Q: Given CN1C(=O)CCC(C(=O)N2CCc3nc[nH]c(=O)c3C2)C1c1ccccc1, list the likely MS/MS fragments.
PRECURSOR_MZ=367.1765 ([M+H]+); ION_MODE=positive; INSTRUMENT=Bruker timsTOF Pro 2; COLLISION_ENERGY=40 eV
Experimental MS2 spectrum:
**Intense (> 30 %)** 120.0812 [C8H10N+]	143.0496 [C10H7O+]	151.0505 [C7H7N2O2+]	157.0651 [C11H9O+]	178.0616 [C8H8N3O2+]	185.0603 [C12H9O2+]
**Moderate (5–30 %)** 117.0704 [C9H9+]	240.1140 [C14H14N3O+]
